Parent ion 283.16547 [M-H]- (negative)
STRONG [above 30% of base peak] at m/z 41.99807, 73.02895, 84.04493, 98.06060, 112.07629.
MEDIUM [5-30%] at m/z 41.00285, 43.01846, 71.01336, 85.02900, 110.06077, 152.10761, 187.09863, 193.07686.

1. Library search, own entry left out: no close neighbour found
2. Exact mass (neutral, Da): 284.1736
3. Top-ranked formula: C14H24N2O4
4. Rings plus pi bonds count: 4
5. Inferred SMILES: CC(O)(CO)CNC(=O)C1CCCN(C(=O)C2CC2)C1
6. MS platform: Orbitrap ID-X
7. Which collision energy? 60% (normalized)
